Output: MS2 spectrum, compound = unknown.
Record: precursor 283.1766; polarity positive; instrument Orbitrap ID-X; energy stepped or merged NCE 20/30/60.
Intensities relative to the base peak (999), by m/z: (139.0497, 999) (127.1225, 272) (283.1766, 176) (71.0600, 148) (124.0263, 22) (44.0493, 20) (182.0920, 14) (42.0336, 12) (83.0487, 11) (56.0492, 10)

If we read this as [M+H]+, the neutral should be 283.1766 - 1.0073 = 282.1693 Da.
4 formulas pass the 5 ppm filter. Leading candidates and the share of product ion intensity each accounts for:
C13H22N4O3 +0.5 ppm, 100%
C11H24F2N4S +1.2 ppm, 31%
C8H23ClN8O +3.5 ppm, 32%
C10H23FN4O4 -3.6 ppm, 31%
Record: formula C13H22N4O3; mass accuracy +0.5 ppm; RDBE 5; chosen by fragment support.
The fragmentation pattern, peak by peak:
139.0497 C6H7N2O2+, loss of C7H16N2O
127.1225 C7H15N2+, loss of C6H8N2O3
71.0600 C3H7N2+, loss of C10H16N2O3
Pretty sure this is COc1nn(C)cc1C(=O)N1CCN(CC(C)O)CC1 - formula checks out as C13H22N4O3.
